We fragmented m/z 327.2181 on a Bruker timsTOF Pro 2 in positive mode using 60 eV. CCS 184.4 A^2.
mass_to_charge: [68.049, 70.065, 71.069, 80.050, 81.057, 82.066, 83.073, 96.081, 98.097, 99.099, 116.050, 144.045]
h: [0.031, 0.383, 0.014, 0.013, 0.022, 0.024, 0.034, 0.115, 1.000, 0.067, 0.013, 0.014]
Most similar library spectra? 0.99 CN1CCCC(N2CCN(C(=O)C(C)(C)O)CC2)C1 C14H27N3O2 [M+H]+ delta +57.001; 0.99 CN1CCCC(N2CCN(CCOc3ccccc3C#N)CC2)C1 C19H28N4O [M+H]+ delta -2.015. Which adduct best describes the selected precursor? [M+H]+. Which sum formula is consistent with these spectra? C19H26N4O. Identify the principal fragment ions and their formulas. 98.097 C6H12N+; 96.081 C6H10N+; 83.073 C5H9N+; 70.065 C4H8N+; 68.049 C4H6N+. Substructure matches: amide, tertiary amine, nitrile, benzene ring, piperidine, piperazine. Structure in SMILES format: Cc1cc(C#N)ccc1C(=O)N1CCN(C2CCCN(C)C2)CC1.
